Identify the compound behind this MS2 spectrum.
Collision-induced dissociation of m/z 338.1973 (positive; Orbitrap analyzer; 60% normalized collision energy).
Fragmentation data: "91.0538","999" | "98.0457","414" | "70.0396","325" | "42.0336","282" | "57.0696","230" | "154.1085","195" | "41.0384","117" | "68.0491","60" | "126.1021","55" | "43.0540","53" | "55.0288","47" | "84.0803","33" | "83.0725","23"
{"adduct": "[M+H]+", "formula": "C19H23N5O", "smiles": "CCCCn1nnc(NCc2ccc(OCc3ccccc3)cc2)n1"}
